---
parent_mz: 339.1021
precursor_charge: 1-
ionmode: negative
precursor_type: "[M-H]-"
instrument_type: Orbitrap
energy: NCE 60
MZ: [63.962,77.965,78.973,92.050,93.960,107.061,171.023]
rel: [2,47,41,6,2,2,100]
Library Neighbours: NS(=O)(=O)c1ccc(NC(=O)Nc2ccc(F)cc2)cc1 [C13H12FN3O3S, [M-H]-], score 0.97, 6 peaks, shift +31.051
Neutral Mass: 340.1093
Candidate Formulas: C9H19F3N2O8 (+0.1 ppm), C15H20N2O5S (+0.2 ppm), C15H18ClFN4O2 (-2.5 ppm), C18H19F3OS (-4.4 ppm); 42 CHNOPSFCl formulas within 5 ppm
Formula: C15H20N2O5S
Groups: lactone, amide, sulfonamide, benzene ring
Smiles: CC1(C)CC(CCC(=O)Nc2ccc(S(N)(=O)=O)cc2)C(=O)O1
